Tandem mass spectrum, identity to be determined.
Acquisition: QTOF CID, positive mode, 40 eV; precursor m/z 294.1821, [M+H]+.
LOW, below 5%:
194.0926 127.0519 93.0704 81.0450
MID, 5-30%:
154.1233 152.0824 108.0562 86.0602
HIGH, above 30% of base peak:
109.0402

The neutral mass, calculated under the [M+H]+ assumption, is 294.1821 - 1.0073 = 293.1748 Da.
A 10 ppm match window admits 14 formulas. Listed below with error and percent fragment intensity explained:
C13H28NO4P -2.6 ppm, 99%
C15H23N3O3 +3.0 ppm, 100%
C14H28ClNO3 -3.2 ppm, 92%
C13H20FN7 -5.5 ppm, 92%
C8H20FN9O2 +8.3 ppm, 32%
Result: C15H23N3O3 (+3.0 ppm, RDBE 6). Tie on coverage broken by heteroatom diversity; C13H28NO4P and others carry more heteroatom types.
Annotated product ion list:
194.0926 C9H12N3O2+, loss of C6H12O
154.1233 C9H16NO+, loss of C6H8N2O2
152.0824 C7H10N3O+, loss of C8H14O2
109.0402 C5H5N2O+, loss of C10H19NO2
108.0562 C5H6N3+, loss of C10H18O3
86.0602 C4H8NO+, loss of C11H16N2O2
81.0450 C4H5N2+, loss of C11H19NO3
Substructures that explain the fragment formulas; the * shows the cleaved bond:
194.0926 *C1COCCN1C(=O)c1c[nH]c(C)n1
154.1233 *C1CCCC1C1COCCN1*
152.0824 *CCN(*)C(=O)c1c[nH]c(C)n1
109.0402 *C(=O)c1c[nH]c(C)n1
Pretty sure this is COC1CCCC1C1COCCN1C(=O)c1c[nH]c(C)n1 - formula checks out as C15H23N3O3.
